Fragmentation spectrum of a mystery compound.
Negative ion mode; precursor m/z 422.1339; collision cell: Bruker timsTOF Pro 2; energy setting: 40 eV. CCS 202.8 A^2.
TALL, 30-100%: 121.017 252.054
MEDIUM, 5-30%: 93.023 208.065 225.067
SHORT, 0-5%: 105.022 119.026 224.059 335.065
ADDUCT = [M-H]-
NEUTRAL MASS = 423.1406
FORMULA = C20H20F3N3O4
SMILES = O=C(NC(C(=O)N1CCOCC1)c1ccccc1)c1ccc(OCC(F)(F)F)nc1
